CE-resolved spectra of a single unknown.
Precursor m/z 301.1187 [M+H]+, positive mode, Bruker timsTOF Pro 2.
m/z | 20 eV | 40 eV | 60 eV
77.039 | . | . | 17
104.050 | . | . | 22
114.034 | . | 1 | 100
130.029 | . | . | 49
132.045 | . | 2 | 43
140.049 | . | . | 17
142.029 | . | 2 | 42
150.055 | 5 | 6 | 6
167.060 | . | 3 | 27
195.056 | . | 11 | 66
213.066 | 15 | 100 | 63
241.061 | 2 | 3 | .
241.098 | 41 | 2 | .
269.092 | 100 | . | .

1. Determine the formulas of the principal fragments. 269.092 C15H13N2O3+; 241.098 C14H13N2O2+; 213.066 C12H9N2O2+; 195.056 C12H7N2O+; 167.060 C11H7N2+; 132.045 C8H6NO+; 130.029 C8H4NO+; 104.050 C7H6N+
2. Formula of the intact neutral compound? C16H16N2O4
3. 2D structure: COC(=O)c1ccccc1NC(=O)c1coc(C2CCC2)n1
